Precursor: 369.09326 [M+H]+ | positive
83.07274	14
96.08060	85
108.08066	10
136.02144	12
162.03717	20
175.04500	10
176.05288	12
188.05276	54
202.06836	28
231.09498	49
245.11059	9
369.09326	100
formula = C16H20N2O4S2
fragments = 231.09498 C13H15N2S+, 202.06836 C12H12NS+, 188.05276 C11H10NS+, 176.05288 C10H10NS+, 162.03717 C9H8NS+, 136.02144 C7H6NS+, 96.08060 C6H10N+, 83.07274 C5H9N+
smiles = O=S(=O)(CCN1CCC(c2nc3ccccc3s2)CC1)CC(=O)O
instrument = Orbitrap ID-X
collision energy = NCE 20/45/60 merged
